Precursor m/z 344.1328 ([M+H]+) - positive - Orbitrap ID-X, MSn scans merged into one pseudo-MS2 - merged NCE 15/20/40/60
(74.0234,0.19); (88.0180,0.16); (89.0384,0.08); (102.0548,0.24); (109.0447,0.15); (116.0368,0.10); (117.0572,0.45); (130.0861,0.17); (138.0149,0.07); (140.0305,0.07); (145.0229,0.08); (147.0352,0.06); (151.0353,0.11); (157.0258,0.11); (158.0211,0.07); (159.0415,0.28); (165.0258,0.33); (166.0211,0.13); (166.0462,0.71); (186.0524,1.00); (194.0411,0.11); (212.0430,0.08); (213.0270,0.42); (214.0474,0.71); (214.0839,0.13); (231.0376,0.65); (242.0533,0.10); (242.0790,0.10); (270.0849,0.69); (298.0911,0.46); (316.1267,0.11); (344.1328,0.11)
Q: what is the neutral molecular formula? C14H16F3N5O2. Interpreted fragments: 298.0911 C12H11F3N5O+; 130.0861 C6H12NO2+; 102.0548 C4H8NO2+. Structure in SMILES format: C(CCNC(=O)c1nnn(-c2ccc(C(F)(F)F)cc2)n1)OCC.
